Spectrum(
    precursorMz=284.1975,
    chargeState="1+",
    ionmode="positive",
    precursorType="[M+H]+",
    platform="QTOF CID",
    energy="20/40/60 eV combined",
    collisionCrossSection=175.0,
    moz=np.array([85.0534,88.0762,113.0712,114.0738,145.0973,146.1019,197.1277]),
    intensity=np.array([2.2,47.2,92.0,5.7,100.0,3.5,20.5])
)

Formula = C14H25N3O3
Groups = lactam, methoxy, urea
Smiles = COCCN1CN(C(=O)NC2CCCC(C)C2)CC1=O
Name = 3-(2-methoxyethyl)-N-(3-methylcyclohexyl)-4-oxoimidazolidine-1-carboxamide
